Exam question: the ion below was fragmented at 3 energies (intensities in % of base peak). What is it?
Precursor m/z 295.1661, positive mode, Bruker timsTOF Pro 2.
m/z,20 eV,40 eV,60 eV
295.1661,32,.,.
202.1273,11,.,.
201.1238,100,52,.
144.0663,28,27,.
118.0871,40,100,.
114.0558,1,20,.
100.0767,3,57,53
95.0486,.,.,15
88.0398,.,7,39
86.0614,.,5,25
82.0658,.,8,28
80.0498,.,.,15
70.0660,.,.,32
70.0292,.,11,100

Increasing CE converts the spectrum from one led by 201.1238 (C9H17N2O3+) to one led by 70.0292 (C3H4NO+).
1. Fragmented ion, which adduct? [M+H]+
2. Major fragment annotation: 201.1238 C9H17N2O3+, 144.0663 C6H10NO3+, 118.0871 C5H12NO2+, 114.0558 C5H8NO2+, 100.0767 C5H10NO+, 95.0486 C6H7O+, 88.0398 C3H6NO2+, 86.0614 C4H8NO+
3. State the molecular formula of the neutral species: C15H22N2O4
4. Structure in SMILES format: CC(CNC(=O)N1CCOC(CO)C1)Oc1ccccc1
